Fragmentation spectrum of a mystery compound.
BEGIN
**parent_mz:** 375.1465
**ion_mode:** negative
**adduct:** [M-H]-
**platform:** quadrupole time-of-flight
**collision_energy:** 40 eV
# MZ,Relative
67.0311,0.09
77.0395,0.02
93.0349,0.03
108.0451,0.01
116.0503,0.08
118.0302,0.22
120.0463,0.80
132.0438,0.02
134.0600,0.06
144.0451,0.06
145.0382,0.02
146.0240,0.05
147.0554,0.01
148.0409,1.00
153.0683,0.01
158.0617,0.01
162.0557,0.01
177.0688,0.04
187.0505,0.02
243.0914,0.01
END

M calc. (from [M-H]-): 375.1465 + 1.0073 = 376.1538 Da
100 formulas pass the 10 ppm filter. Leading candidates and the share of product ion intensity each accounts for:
C21H20N4O3 +0.6 ppm, 100%
C14H20N10OS -1.2 ppm, 100%
C11H18F2N10O3 +1.7 ppm, 100%
C13H24N6O5S +2.4 ppm, 100%
Rather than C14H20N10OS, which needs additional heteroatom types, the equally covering C21H20N4O3 is selected (+0.6 ppm, RDBE 14).
Which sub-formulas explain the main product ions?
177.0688 C9H9N2O2-, loss of C12H10N2O
148.0409 C8H6NO2-, loss of C13H13N3O
146.0240 C8H4NO2-, loss of C13H15N3O
144.0451 C9H6NO-, loss of C12H13N3O2
134.0600 C8H8NO-, loss of C13H11N3O2
120.0463 C7H6NO-, loss of C14H13N3O2
118.0302 C7H4NO-, loss of C14H15N3O2
116.0503 C8H6N-, loss of C13H13N3O3
67.0311 C3H3N2-, loss of C18H16N2O3
Fragment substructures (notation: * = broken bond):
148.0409 *N1C(=O)COc2ccccc21
146.0240 *N1C(=O)COc2ccccc21
134.0600 *C(=O)NCc1ccccc1*
116.0503 *Cc1ccccc1CN*
Annotated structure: 2-(3-oxo-3,4-dihydro-2H-1,4-benzoxazin-4-yl)-N-({2-[(1H-pyrazol-1-yl)methyl]phenyl}methyl)acetamide (C21H20N4O3), O=C(CN1C(=O)COc2ccccc21)NCc1ccccc1Cn1cccn1
